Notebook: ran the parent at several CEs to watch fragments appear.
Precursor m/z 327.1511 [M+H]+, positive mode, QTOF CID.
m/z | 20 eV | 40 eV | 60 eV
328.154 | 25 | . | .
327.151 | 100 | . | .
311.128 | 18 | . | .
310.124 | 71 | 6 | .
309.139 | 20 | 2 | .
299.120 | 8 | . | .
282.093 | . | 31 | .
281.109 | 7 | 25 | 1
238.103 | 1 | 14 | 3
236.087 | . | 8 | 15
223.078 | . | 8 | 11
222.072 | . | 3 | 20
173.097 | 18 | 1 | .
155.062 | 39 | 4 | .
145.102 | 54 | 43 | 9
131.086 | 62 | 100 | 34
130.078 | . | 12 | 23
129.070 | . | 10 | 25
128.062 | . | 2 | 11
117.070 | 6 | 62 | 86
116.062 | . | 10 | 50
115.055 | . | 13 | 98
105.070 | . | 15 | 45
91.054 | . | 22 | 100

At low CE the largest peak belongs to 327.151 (C19H20FN2O2+); by high CE, 91.054 (C7H7+) is largest.
FRAGMENTS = 310.124 C19H17FNO2+; 309.139 C19H18FN2O+; 282.093 C17H13FNO2+; 281.109 C17H14FN2O+; 238.103 C16H13FN+; 236.087 C16H11FN+; 222.072 C15H9FN+; 155.062 C7H8FN2O+
FORMULA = C19H19FN2O2
SMILES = Cc1cccc(C2(C(=O)Nc3ccc(F)c(C(N)=O)c3)CCC2)c1
